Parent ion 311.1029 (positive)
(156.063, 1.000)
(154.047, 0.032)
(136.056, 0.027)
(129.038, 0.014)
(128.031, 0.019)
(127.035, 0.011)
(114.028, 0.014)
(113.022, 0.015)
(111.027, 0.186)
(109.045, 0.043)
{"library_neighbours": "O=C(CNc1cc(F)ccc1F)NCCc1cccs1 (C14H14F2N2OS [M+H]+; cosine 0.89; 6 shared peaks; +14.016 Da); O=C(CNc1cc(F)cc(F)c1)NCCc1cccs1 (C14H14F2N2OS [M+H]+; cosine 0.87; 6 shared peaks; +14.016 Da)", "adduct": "[M+H]+", "candidate_formulas": "C15H16F2N2OS (+1.6 ppm), C16H19ClO4 (-5.0 ppm), C10H19FN4O2S2 (+7.3 ppm), C7H15ClF4N6O (+7.8 ppm); 57 CHNOPSFCl formulas within 10 ppm", "formula": "C15H16F2N2OS", "fragments": "156.063 C8H8F2N+, 154.047 C8H6F2N+, 111.027 C6H7S+, 109.045 C7H6F+", "smiles": "CC(Nc1ccc(F)c(F)c1)C(=O)NCCc1cccs1", "instrument": "Bruker timsTOF Pro 2", "collision_energy": "40 eV", "ccs": "170.0"}
